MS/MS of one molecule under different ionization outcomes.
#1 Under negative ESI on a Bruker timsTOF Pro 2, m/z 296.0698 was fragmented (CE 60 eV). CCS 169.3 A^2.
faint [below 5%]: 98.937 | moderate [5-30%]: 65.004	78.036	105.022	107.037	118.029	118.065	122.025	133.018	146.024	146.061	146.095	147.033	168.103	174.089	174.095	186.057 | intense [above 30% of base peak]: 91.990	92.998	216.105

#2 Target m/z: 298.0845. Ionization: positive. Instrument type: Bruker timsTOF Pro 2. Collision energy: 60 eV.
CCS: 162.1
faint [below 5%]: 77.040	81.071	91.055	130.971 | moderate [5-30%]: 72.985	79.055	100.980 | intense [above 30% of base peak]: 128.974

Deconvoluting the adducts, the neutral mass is 297.0771 from 296.0698 as [M-H]-, 297.0772 from 298.0845 as [M+H]+.
1. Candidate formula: C14H16ClNO4
2. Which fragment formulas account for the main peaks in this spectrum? from the [M-H]- precursor, 216.105 C13H14NO2-, 147.033 C8H5NO2-, 146.024 C8H4NO2-, 107.037 C6H5NO-, 92.998 C5HO2-
3. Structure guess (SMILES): O=C(O)C1CC2CCCCC2N1C(=O)c1ccc(Cl)o1
